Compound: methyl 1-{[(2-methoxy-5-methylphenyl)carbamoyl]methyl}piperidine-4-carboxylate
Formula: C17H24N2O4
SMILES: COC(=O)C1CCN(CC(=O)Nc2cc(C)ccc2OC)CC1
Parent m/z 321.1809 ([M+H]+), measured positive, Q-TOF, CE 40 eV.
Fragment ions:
(156.1026) 100 / (113.0602) 42 / (81.0336) 5 / (96.0815) 5 / (124.0761) 3
